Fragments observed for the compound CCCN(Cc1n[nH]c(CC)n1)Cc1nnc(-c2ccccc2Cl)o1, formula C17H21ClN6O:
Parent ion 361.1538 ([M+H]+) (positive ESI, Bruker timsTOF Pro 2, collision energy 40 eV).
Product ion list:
strong (>30%): 181.145
medium (5-30%): 110.072 153.114 139.099
weak (<5%): 150.104 193.017
CCS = 188.9
